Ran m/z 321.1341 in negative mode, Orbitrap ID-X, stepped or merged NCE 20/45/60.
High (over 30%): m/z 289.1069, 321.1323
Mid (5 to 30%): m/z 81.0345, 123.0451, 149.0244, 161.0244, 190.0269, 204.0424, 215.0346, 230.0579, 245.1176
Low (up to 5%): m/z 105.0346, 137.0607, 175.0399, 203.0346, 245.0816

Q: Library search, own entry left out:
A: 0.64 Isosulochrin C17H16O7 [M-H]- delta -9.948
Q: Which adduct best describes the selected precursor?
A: [M-H]-
Q: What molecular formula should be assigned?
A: C17H22O6
Q: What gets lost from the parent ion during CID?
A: CH4O (methanol) to 289.1069
Q: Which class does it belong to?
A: Macrolides and analogues
Q: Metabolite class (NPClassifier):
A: Polyketides > Macrolides > Zearalenones
Q: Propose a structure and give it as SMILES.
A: COC1CCCC(C)OC(=O)Cc2cc(O)cc(O)c2C(=O)C1
Q: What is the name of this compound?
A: 11-beta-methoxycurvularin
Q: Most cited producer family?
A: Trichocomaceae
